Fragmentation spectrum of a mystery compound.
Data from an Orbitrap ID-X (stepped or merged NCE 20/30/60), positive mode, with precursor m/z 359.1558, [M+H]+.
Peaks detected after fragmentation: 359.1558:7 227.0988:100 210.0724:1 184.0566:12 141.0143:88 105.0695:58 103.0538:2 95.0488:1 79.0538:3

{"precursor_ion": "C20H21F2N2O2+", "fragments": "227.0988 C11H13F2N2O+, 141.0143 C7H3F2O+, 105.0695 C8H9+", "formula": "C20H20F2N2O2", "smiles": "Cc1ccc(CC(=O)N2CCN(C(=O)c3ccc(F)cc3F)CC2)cc1"}
